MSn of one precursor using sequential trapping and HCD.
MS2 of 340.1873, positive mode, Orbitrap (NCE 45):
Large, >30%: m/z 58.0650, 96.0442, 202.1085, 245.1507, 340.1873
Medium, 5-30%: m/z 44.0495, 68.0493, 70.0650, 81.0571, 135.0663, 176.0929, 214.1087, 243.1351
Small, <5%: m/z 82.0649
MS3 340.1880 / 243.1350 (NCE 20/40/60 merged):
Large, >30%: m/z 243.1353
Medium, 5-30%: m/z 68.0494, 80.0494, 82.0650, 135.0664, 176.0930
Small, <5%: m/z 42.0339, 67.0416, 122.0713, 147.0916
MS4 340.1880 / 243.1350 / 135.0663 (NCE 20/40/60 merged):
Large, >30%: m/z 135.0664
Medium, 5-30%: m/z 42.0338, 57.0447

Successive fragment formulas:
C17H22N7O+, minus C5H7NO gives C12H15N6+, minus C6H8N2 gives C6H7N4+
Q: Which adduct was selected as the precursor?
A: [M+H]+
Q: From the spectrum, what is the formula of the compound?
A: C17H21N7O
Q: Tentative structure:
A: Cc1cc(CN2CC3CN(c4ccc5nnc(C)n5n4)CC3C2)on1
